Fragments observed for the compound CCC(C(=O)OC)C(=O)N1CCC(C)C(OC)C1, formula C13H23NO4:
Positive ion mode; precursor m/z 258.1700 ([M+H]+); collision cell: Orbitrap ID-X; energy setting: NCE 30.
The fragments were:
#;Ion m/z;INTENSITY;label
1;59.0491;17;C3H7O+
2;70.0651;3;C4H8N+
3;81.0699;6;C6H9+
4;82.0651;4;C5H8N+
5;88.0393;5;C3H6NO2+
6;96.0808;7;C6H10N+
7;97.0285;2;C5H5O2+
8;98.0964;75;C6H12N+
9;112.1121;3;C7H14N+
10;114.0551;2;C5H8NO2+
11;124.0758;11;C7H10NO+
12;128.1071;7;C7H14NO+
13;129.0547;2;C6H9O3+
14;130.1228;14;C7H16NO+
15;147.0654;4;
16;156.1020;100;C8H14NO2+
17;174.1128;10;C8H16NO3+
18;194.1180;10;C11H16NO2+
19;226.1444;8;C12H20NO3+
20;258.1705;2;C13H24NO4+
